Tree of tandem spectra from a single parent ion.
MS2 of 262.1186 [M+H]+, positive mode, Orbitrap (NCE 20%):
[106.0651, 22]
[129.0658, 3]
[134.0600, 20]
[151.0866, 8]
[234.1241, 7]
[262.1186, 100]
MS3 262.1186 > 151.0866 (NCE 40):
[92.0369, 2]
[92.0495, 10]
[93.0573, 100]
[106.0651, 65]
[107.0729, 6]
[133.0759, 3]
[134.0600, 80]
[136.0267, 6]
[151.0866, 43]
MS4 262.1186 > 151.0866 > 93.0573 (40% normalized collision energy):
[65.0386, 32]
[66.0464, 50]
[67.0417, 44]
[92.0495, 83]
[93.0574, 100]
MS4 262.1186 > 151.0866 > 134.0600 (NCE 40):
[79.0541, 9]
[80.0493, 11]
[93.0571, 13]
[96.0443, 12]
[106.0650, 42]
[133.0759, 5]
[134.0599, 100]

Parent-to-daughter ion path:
C13H16N3O3+ -(C5H5NO2)-> C8H11N2O+ -(C2H4NO)-> C6H7N+
C13H16N3O3+ -(C5H5NO2)-> C8H11N2O+ -(H3N)-> C8H8NO+
Determine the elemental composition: C13H15N3O3
Top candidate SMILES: O=C1CCC(NC(=O)CCc2cccnc2)C(=O)N1
